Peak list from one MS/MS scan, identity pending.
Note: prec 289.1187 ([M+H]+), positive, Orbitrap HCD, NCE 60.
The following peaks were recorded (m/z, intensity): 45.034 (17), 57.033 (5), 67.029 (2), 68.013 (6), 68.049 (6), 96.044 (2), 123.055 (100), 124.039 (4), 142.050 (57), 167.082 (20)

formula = C15H16N2O4
smiles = CCc1ocnc1C(=O)N1CCOc2cc(O)ccc2C1
